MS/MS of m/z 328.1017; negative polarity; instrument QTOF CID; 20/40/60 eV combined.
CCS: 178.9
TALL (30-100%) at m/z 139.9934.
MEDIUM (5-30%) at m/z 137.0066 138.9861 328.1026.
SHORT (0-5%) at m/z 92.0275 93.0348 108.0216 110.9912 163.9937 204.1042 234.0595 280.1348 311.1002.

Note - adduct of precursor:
[M-H]-
Which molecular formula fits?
C18H19NO3S
Structure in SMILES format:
O=C(CS(=O)c1ccc(O)cc1)NC1(c2ccccc2)CCC1
